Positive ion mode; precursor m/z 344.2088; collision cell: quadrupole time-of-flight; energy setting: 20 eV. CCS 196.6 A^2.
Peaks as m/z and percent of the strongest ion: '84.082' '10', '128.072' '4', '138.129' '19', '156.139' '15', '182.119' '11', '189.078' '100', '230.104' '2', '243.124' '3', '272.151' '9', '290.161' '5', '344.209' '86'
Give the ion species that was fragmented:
[M+H]+
What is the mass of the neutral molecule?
343.2008
Main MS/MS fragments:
290.161 C14H20N5O2+, 272.151 C14H18N5O+, 189.078 C9H9N4O+, 182.119 C10H16NO2+, 156.139 C9H18NO+, 138.129 C9H16N+, 128.072 C6H10NO2+, 84.082 C5H10N+
The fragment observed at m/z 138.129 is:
C9H16N+
Neutral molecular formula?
C18H25N5O2
Calc. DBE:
9
What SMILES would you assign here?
C1CCC1OC1CCN(C(=O)Nc2cnc3c(c2)c(C)nn3C)CC1
Which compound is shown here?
4-cyclobutoxy-N-{1,3-dimethyl-1H-pyrazolo[3,4-b]pyridin-5-yl}piperidine-1-carboxamide
